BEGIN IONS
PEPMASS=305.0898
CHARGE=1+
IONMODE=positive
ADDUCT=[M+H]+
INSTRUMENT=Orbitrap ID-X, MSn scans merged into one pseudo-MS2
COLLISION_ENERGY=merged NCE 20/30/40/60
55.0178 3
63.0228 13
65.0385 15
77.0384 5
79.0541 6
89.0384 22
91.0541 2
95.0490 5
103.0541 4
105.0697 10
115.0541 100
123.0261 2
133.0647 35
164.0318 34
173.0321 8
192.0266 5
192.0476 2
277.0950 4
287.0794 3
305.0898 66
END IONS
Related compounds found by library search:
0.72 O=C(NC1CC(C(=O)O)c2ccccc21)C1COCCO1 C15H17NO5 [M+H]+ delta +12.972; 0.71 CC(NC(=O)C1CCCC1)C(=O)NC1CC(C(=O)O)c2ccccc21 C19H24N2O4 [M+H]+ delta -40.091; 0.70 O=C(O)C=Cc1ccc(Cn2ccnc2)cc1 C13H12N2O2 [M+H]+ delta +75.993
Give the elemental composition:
C16H11F3N2O
Ion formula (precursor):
C16H12F3N2O+
Are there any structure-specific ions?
77.0384 = phenyl
Propose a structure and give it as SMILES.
c12ccccc1CC1OC(c3ccc(C(F)(F)F)cn3)=NC21
